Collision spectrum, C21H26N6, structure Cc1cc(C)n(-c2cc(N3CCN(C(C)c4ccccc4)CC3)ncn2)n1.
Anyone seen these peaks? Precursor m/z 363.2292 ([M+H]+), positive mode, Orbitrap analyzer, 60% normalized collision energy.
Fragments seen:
strong (>30%): 105.0697 216.1245
medium (5-30%): 79.0540 259.1667
weak (<5%): 70.0649 103.0540 175.0978 190.1086 242.1403
